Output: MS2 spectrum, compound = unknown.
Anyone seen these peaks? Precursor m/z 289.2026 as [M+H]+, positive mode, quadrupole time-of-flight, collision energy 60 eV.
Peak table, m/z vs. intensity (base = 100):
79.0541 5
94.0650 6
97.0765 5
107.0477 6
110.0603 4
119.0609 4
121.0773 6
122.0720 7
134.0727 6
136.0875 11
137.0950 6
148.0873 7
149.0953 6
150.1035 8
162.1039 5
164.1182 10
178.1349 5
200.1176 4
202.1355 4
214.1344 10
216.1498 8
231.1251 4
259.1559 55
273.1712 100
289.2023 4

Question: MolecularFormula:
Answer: C16H24N4O
Question: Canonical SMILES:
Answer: CC(C)(C)c1nccc(N2CCCC3(CNC(=O)C3)C2)n1
